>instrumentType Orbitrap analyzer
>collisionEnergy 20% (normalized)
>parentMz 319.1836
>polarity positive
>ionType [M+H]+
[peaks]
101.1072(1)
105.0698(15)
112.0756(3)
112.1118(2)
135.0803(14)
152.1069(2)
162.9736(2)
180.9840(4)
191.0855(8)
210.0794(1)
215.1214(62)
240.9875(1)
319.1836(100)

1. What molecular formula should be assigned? C18H26N2OS
2. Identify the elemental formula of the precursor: C18H27N2OS+
3. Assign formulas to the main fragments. 215.1214 C10H19N2OS+; 135.0803 C9H11O+; 105.0698 C8H9+
4. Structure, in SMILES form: CC(c1ccccc1)N1CCCC(C(=O)N2CCSCC2)C1
